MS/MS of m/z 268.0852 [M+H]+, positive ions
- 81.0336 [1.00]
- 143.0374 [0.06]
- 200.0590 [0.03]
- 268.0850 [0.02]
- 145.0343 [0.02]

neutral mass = 267.0775
formula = C12H14ClN3O2
groups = amide; furan; pyrazole; aryl chloride
smiles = Cc1nn(CC(=O)NCc2ccco2)c(C)c1Cl
instrument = Bruker timsTOF Pro 2
collision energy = 20/40/60 eV combined
ccs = 161.7
